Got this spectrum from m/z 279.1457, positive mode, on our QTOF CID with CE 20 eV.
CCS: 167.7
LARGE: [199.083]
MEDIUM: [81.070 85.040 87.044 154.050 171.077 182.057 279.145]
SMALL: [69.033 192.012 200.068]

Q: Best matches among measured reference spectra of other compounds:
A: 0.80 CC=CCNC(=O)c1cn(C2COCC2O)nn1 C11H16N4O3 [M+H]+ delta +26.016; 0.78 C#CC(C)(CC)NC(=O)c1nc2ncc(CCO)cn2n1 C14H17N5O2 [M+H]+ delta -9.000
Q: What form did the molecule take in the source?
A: [M+H]+
Q: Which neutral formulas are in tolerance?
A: C13H18N4O3 (+1.9 ppm), C11H23N2O4P (-4.0 ppm), C11H15FN8 (-7.0 ppm); 12 CHNOPSFCl formulas within 10 ppm
Q: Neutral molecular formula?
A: C13H18N4O3
Q: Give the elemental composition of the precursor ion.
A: C13H19N4O3+
Q: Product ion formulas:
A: 199.083 C7H11N4O3+, 182.057 C7H8N3O3+, 87.044 C4H7O2+, 81.070 C6H9+
Q: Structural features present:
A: amide, alcohol
Q: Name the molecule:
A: 1-[(3R,4S)-4-hydroxyoxolan-3-yl]-N-(1-methylcyclopent-3-en-1-yl)-1H-1,2,3-triazole-4-carboxamide
Q: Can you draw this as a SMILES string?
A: CC1(NC(=O)c2cn(C3COCC3O)nn2)CC=CC1
